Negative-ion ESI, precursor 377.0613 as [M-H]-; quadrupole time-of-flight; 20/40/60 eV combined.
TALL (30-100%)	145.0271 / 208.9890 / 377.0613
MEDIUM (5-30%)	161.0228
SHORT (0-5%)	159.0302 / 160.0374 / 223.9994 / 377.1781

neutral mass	378.0684
formula	C15H17F3N2O2S2
smiles	CN(C)C(CNS(=O)(=O)c1ccc(C(F)(F)F)cc1)c1cccs1
